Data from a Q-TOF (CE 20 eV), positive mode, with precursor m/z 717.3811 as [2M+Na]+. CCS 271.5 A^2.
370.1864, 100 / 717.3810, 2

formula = C17H25N5O3
